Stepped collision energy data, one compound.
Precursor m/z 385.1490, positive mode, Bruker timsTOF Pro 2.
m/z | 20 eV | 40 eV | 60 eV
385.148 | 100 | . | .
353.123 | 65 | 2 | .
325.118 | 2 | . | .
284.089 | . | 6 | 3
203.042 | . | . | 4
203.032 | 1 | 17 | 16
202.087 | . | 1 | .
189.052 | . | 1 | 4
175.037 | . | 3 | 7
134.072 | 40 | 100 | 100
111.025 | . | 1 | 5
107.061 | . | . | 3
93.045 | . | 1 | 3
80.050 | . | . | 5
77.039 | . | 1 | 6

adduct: [M+H]+
fragments: 353.123 C16H16F3N4O2+; 203.032 C9H6F3O2+
formula: C17H19F3N4O3
smiles: O=C(NC1CCc2nc(COC)nn2C1)c1cccc(OCC(F)(F)F)c1
